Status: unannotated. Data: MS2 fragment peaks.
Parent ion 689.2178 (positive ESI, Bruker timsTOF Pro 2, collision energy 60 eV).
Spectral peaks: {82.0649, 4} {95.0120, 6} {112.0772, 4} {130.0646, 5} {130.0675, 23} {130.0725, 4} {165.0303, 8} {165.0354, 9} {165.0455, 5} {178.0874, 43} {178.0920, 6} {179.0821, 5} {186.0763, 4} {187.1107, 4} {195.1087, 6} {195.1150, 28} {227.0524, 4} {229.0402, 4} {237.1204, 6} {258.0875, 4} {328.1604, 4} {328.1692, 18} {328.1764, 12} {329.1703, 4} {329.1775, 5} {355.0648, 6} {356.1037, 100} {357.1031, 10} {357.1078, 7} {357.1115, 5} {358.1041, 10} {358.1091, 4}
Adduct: [2M+Na]+
Neutral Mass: 333.1147
Precursor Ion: C32H38N6NaO6S2+
Formula: C16H19N3O3S
Rdbe: 9
Smiles: Cc1noc(C2CC(O)CN2C(=O)c2csc3c2CCCC3)n1
